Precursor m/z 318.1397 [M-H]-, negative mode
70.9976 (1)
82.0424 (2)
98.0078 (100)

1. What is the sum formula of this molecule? C15H21N5OS
2. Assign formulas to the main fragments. 98.0078 C4H4NS-
3. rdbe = 8
4. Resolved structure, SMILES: Cc1csc(C2(NC(=O)Cn3cncn3)CCCCCC2)n1
5. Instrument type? Bruker timsTOF Pro 2
6. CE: 40 eV
7. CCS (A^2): 177.9
